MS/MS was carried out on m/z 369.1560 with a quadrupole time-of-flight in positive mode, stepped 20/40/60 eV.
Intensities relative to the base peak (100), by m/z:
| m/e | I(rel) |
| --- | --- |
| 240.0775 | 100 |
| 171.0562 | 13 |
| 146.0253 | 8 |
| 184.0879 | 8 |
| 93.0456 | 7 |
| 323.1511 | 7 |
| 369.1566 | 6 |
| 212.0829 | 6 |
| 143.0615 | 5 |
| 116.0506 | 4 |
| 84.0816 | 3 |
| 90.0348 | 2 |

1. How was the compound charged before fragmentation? [M+H]+
2. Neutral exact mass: 368.1485
3. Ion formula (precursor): C19H21N4O4+
4. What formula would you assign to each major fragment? 323.1511 C18H19N4O2+, 240.0775 C13H10N3O2+, 212.0829 C12H10N3O+, 184.0879 C11H10N3+, 171.0562 C10H7N2O+, 146.0253 C8H4NO2+, 143.0615 C9H7N2+, 93.0456 C5H5N2+
5. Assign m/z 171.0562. C10H7N2O+
6. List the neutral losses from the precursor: CH2O2 (formic acid (or H2O + CO)) to 323.1511
7. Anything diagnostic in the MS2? 84.0816 = tetrahydropyridinium (piperidine type)
8. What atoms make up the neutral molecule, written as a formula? C19H20N4O4
9. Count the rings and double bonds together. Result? 12
10. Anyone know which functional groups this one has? carboxylic acid; amide; benzene ring; piperidine; pyrimidine
11. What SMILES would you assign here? Cc1nccc(C(=O)Nc2cccc(C(=O)N3CCCCC3C(=O)O)c2)n1
